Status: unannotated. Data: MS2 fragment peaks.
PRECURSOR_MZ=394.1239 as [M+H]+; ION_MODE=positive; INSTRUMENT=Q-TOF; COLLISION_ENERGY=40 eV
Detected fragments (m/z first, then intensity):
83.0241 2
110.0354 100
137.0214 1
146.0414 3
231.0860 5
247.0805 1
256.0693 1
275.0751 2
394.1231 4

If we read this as [M+H]+, the neutral should be 394.1239 - 1.0073 = 393.1166 Da.
Of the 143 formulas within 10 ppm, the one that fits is C16H14F3N7O2 (+1.3 ppm, RDBE 12).
Here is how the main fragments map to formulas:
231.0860 C9H10F3N4+, loss of C7H5N3O2
146.0414 C6H6F2NO+, loss of C10H9FN6O
110.0354 C4H4N3O+, loss of C12H11F3N4O
Each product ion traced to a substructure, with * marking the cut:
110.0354 *C(=O)c1ncn(C)n1
Taken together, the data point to Cn1cnc(C(=O)N2CCC(c3nc(-c4ccccn4)no3)(C(F)(F)F)C2)n1 (C16H14F3N7O2).
